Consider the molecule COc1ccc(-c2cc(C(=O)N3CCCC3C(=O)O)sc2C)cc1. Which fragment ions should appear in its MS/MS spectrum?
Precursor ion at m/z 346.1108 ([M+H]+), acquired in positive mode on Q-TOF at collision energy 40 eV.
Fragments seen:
  231.048|100 C13H11O2S+
  216.024|3 C12H8O2S+
  203.053|11 C12H11OS+
  188.029|6 C11H8OS+
  172.034|3 C11H8S+
  171.027|2 C11H7S+
  159.081|19
  146.073|8
CCS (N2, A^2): 264.4
